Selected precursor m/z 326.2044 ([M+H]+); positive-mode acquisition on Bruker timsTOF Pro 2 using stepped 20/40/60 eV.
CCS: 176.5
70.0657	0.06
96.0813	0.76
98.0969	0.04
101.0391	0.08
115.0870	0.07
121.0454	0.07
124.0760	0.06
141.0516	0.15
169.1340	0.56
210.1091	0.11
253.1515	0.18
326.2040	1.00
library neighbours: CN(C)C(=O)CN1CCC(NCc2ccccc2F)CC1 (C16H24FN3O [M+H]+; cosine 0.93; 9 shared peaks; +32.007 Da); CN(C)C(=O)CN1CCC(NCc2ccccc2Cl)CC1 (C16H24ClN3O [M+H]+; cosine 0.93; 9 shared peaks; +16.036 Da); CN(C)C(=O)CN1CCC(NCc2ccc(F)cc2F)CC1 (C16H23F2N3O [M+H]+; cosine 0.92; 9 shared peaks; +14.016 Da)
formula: C17H25F2N3O
precursor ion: C17H26F2N3O+
fragments: 253.1515 C14H19F2N2+; 169.1340 C9H17N2O+; 96.0813 C6H10N+
rdbe: 6
smiles: CC(NC1CCN(CC(=O)N(C)C)CC1)c1cc(F)cc(F)c1
